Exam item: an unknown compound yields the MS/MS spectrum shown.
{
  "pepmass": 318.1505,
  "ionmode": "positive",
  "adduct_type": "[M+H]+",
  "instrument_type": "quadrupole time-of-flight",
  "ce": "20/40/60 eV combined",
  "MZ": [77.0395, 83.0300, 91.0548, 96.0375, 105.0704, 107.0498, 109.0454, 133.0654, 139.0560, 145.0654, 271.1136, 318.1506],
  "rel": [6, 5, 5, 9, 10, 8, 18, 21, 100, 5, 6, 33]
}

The [M+H]+ assignment implies a neutral mass of 318.1505 - 1.0073 = 317.1432 Da.
38 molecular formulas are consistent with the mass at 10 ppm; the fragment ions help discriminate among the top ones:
C11H20FN7OS -0.6 ppm, 97%
C18H20FNO3 +1.6 ppm, 97%
C12H21FN5O2P +4.8 ppm, 97%
Candidate C18H20FNO3 preferred (+1.6 ppm, RDBE 9); candidates such as C11H20FN7OS achieve the same coverage only with more heteroatom kinds.
The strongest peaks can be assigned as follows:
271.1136 C17H16FO2+, loss of CH5NO
139.0560 C8H8FO+, loss of C10H13NO2
109.0454 C7H6F+, loss of C11H15NO3; fluorobenzyl
105.0704 C8H9+, loss of C10H12FNO3
96.0375 C6H5F+, loss of C12H16NO3
Pieces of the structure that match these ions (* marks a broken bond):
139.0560 *Cc1cccc(OC)c1F
109.0454 *Cc1cccc(*)c1F
96.0375 *c1cccc(*)c1F
Match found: C18H20FNO3 / COc1cccc(CNC2(CO)COc3ccccc3C2)c1F
